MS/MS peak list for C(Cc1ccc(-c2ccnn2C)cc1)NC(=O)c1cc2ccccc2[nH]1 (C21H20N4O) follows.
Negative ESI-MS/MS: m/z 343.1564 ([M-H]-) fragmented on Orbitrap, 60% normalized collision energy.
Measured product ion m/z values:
{"mz": [41.998,116.050,156.068,159.055,171.092,141.045], "intensity": [100,56,48,33,28,7], "ann": ["CNO-","C8H6N-","C10H8N2-","C9H7N2O-","C11H11N2-","C9H5N2-"]}
